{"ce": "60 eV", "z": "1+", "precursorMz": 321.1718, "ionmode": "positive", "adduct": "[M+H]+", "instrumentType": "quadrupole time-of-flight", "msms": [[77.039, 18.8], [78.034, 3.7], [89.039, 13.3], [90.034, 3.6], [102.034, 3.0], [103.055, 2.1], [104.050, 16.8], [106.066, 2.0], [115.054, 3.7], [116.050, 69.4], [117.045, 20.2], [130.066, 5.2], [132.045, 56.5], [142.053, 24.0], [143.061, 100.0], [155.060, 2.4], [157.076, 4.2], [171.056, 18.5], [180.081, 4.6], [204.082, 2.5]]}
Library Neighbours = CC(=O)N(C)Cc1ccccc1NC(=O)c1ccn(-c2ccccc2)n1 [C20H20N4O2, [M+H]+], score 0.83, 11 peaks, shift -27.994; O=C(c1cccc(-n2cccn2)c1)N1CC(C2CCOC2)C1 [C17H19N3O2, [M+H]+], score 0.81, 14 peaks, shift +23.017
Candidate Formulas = C13H25ClF4N2 (+0.9 ppm), C16H21FN4O2 (-1.0 ppm), C11H22ClFN8 (+1.6 ppm), C19H20N4O (+2.5 ppm), C10H23F3N4O4 (-8.2 ppm); 30 CHNOPSFCl formulas within 10 ppm
Formula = C19H20N4O
Smiles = CCNCc1ccccc1NC(=O)c1cccc(-n2cccn2)c1
